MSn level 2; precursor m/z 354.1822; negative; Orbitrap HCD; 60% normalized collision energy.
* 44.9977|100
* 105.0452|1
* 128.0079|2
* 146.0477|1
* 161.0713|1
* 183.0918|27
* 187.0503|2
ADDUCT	[M+HCOO]-
NEUTRAL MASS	309.1841
FORMULA	C19H23N3O
SMILES	O=C(Nc1ccc(Nc2ccccc2)cc1)NC1CCCCC1
NAME	N-(4-anilinophenyl)-N'-cyclohexylurea
